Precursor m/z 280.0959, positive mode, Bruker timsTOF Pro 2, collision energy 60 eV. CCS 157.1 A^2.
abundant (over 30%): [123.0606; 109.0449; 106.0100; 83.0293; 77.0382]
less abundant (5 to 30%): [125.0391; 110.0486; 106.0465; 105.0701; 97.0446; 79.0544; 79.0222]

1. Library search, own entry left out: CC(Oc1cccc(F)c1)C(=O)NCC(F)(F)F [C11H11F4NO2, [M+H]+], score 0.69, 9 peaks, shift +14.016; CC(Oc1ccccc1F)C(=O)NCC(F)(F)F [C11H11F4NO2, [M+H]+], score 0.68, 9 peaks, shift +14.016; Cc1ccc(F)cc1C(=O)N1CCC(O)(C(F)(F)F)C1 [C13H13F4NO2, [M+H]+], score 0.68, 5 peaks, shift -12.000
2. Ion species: [M+H]+
3. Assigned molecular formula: C12H13F4NO2
4. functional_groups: amide, benzene ring, trifluoromethyl, aryl fluoride
5. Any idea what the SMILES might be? Cc1ccc(F)c(OC(C)C(=O)NCC(F)(F)F)c1
6. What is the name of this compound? 2-(2-fluoro-5-methylphenoxy)-N-(2,2,2-trifluoroethyl)propanamide
